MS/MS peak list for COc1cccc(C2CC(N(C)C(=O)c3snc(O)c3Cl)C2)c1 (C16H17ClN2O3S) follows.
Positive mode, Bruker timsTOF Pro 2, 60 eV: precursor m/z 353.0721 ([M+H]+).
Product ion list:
```text
(146.0730, 56)
(145.0648, 24) <C10H9O+>
(131.0496, 86) <C9H7O+>
(129.0701, 30) <C10H9+>
(128.0624, 54) <C10H8+>
(127.0548, 21) <C10H7+>
(121.0652, 84) <C8H9O+>
(117.0705, 19) <C9H9+>
(115.0547, 23) <C9H7+>
(103.0549, 52) <C8H7+>
(91.0550, 100) <C7H7+>
(77.0395, 21) <C6H5+>
```
CCS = 181.8
